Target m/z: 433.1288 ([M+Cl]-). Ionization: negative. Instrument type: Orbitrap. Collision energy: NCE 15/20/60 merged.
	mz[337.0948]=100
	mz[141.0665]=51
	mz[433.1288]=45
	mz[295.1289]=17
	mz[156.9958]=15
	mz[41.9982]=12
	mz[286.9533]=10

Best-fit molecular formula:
C19H27ClN2O5
Write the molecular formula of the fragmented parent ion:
C19H27Cl2N2O5-
Assign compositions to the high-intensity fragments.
337.0948 C16H18ClN2O4-, 141.0665 C6H9N2O2-, 41.9982 CNO-
The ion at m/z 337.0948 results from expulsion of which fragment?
C3H9ClO
Diagnostic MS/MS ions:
41.9982 = cyanate
Molecule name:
(S,S)-Valifenalate
Output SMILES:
COC(=O)CC(NC(=O)C(NC(=O)OC(C)C)C(C)C)c1ccc(Cl)cc1
